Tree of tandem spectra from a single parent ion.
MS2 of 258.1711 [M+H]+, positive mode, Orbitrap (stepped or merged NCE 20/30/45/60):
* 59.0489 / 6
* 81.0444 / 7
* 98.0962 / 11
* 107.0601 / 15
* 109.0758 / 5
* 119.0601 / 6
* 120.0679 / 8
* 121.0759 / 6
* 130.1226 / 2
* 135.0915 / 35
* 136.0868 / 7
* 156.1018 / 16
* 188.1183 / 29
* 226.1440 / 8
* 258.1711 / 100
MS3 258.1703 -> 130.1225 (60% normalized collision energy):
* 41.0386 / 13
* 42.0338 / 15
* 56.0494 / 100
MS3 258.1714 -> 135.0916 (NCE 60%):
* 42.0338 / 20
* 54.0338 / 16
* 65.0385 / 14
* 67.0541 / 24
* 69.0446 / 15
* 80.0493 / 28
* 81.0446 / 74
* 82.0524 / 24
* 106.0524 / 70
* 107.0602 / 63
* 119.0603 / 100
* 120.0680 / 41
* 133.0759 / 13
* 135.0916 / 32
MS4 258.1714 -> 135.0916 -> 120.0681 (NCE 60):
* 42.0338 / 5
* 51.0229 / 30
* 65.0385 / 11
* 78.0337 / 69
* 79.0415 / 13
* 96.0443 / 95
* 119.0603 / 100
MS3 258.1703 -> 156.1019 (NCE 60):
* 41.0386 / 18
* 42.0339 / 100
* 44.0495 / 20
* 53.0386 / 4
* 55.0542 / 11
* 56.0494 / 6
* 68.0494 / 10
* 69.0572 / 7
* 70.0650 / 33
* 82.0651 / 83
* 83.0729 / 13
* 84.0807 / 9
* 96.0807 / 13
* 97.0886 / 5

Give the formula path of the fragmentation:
C14H20N5+ -(C6H9N3)-> C8H11N2+ -(CH3)-> C7H8N2+
Question: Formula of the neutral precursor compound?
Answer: C14H19N5
Question: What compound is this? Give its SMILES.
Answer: Cc1cnc(C)c(N2CCC(c3ncc[nH]3)CC2)n1
